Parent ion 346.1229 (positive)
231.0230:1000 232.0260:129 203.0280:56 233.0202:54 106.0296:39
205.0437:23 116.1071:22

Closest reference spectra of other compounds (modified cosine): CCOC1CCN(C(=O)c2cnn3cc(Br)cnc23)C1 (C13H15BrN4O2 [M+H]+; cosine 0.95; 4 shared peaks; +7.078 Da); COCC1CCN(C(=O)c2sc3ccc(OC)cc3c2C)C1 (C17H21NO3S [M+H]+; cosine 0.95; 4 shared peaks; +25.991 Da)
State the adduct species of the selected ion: [M+H]+
neutral_monoisotopic_mass: 345.1147
Which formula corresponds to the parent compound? C17H19N3O3S
Identify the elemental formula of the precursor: C17H20N3O3S+
Which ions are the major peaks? 231.0230 C11H7N2O2S+, 203.0280 C10H7N2OS+, 106.0296 C6H4NO+
SMILES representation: O=C(Nc1ccsc1C(=O)NCC1CCCCO1)c1ccncc1
Instrument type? Bruker timsTOF Pro 2
CE: 40 eV
Collision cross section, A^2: 194.6
